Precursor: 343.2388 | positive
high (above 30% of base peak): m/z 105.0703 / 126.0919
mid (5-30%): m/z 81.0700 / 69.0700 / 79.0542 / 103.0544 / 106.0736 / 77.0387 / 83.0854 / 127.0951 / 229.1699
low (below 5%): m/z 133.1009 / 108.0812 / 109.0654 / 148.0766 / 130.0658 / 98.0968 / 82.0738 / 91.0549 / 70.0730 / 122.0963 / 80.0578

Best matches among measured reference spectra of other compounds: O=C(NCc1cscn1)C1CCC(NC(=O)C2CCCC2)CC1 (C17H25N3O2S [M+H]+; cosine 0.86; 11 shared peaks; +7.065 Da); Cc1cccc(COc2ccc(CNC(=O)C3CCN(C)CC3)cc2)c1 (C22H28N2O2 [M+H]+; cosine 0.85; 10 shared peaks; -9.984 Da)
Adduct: [M+H]+
Mass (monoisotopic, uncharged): 342.2307
Empirical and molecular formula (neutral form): C21H30N2O2
List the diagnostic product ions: 77.0387 = phenyl
Best-matching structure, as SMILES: O=C(NCCc1ccccc1)C1CCC(NC(=O)C2CCCC2)CC1
Instrument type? Bruker timsTOF Pro 2
Energy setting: 60 eV
CCS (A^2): 189.1
